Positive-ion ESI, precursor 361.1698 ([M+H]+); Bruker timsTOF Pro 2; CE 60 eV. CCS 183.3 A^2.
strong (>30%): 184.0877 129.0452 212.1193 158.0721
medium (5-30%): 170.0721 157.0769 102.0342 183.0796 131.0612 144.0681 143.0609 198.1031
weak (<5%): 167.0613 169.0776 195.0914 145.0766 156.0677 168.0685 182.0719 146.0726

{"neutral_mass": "360.1620", "precursor_ion": "C18H25N4O2S+", "fragments": "212.1193 C13H14N3+, 184.0877 C11H10N3+, 170.0721 C10H8N3+, 158.0721 C9H8N3+, 129.0452 C8H5N2+", "formula": "C18H24N4O2S", "rdbe": "9", "groups": "aniline nitrogen, sulfonamide, benzene ring, piperidine", "smiles": "O=S(=O)(NC1CCCC1)C1CCCN(c2cnc3ccccc3n2)C1"}
